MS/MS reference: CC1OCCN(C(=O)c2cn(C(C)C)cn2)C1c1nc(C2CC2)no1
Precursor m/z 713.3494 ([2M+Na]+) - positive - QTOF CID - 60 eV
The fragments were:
137.071 8
177.065 3
202.096 31
236.139 23
258.123 7
264.134 4
286.117 20
368.169 100
Collision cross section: 275.9
